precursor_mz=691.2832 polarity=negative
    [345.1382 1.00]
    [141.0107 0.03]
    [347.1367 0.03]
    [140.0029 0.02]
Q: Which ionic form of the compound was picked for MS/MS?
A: [2M-H]-
Q: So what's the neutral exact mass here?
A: 346.1448
Q: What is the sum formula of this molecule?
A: C19H23ClN2O2
Q: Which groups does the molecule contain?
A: amide, phenol, tertiary amine, benzene ring, aryl chloride
Q: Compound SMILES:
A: CC(c1ccccc1)N(C)C(=O)CN(C)Cc1cc(O)ccc1Cl
Q: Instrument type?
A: Bruker timsTOF Pro 2
Q: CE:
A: 20/40/60 eV combined
Q: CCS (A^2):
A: 257.0
